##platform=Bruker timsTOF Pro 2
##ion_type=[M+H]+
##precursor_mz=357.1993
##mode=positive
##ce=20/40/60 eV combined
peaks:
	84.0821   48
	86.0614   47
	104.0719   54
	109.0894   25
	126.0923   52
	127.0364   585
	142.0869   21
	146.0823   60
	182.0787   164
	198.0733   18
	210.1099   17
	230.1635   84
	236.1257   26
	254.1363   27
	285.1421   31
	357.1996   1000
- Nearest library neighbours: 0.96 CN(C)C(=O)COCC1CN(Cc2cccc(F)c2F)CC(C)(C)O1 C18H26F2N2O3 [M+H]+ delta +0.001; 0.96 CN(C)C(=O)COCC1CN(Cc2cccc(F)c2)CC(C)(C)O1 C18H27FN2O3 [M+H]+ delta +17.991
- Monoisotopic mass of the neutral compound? 356.1911
- Formula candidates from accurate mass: C18H26F2N2O3 (+2.5 ppm), C17H31ClF2O3 (-2.7 ppm), C16H23F3N6 (-4.5 ppm), C13H27ClF2N6O (+4.9 ppm), C11H29FN8S2 (-5.7 ppm); 49 CHNOPSFCl formulas within 10 ppm
- Neutral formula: C18H26F2N2O3
- How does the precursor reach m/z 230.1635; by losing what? C7H5F2
- Give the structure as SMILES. CN(C)C(=O)COCC1CN(Cc2c(F)cccc2F)CC(C)(C)O1
